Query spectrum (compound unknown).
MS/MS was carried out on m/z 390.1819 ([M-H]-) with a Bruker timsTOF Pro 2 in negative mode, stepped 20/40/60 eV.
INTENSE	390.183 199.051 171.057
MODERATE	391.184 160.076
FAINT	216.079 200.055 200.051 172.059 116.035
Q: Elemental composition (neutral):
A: C23H25N3O3
Q: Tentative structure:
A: CCOc1ccc(C2CCCN2C(=O)CCc2nc3ccccc3c(=O)[nH]2)cc1
